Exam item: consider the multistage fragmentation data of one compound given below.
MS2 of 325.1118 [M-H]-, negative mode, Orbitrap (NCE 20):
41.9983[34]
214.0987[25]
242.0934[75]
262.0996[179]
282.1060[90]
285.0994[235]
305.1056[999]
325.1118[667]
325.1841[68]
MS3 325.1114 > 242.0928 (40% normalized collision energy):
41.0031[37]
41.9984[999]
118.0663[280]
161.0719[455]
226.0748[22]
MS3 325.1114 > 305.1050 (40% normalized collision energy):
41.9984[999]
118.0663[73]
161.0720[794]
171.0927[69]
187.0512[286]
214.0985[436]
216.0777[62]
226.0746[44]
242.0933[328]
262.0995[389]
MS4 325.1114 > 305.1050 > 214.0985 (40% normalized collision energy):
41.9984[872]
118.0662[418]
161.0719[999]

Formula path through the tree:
C14H15F2N4O3- -(CH3F2NO)-> C13H12N3O2-
C14H15F2N4O3- -(FH)-> C14H14FN4O3- -(C2H2FNO2)-> C12H12N3O-
Molecular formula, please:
C14H16F2N4O3
Top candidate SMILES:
NC(CC(F)F)C(=O)Nc1ccc(C2CC(=O)NC(=O)N2)cc1
